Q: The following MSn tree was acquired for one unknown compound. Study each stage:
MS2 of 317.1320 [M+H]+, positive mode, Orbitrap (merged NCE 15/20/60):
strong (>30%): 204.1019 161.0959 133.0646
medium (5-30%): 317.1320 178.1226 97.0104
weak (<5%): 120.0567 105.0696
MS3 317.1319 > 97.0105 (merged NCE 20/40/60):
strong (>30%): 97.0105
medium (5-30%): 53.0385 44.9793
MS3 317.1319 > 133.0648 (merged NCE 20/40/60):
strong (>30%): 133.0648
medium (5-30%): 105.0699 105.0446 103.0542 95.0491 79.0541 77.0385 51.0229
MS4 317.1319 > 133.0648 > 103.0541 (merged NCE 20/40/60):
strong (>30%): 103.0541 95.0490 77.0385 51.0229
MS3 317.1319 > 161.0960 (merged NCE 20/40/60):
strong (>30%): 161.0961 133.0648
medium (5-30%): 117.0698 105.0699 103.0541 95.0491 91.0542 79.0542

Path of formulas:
C17H21N2O2S+ -(C12H16N2O2)-> C5H5S+
C17H21N2O2S+ -(C8H12N2OS)-> C9H9O+ -(CH2O)-> C8H7+
C17H21N2O2S+ -(C6H8N2OS)-> C11H13O+
formula: C17H20N2O2S
smiles: CC(Cc1ccc2c(c1)CCO2)NC(=O)NCc1cccs1
